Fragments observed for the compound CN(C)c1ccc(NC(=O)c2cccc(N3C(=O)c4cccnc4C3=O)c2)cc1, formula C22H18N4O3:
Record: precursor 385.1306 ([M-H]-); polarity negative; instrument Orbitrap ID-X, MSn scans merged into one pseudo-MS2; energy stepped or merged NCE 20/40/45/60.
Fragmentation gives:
41.9982 37
147.0193 100
195.0555 6
222.0424 3
250.0372 6
369.0974 5
370.1049 2
385.1288 18
